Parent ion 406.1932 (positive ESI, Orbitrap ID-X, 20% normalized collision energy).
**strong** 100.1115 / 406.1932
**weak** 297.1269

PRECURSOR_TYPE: [M+H]+
Which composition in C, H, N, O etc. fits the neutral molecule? C26H28ClNO
Which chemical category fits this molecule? Stilbenes
Proposed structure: CCN(CC)CCOc1ccc(C(=C(Cl)c2ccccc2)c2ccccc2)cc1
Name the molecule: Enclomiphene
